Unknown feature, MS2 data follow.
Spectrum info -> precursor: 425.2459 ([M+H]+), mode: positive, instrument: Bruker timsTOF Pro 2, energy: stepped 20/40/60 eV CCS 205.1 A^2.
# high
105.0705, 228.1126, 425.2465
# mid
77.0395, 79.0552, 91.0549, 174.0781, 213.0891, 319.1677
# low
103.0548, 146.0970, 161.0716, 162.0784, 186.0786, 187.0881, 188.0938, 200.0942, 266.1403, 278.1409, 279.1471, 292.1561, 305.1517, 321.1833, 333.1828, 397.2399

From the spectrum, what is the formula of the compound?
C26H28N6
Please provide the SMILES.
Cc1ccccc1Cn1c(-c2ccccn2)nnc1N1CCN(Cc2ccccc2)CC1
